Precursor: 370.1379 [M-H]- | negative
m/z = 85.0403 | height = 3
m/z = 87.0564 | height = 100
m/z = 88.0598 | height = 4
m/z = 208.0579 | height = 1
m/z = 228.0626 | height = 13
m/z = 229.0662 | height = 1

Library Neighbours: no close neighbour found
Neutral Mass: 371.1445
Formula: C20H19F2N3O2
Smiles: CNC(=O)CNC(=O)CCc1c(-c2ccc(F)cc2)[nH]c2ccc(F)cc12
Instrument: Bruker timsTOF Pro 2
Collision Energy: 60 eV
Ccs: 180.1
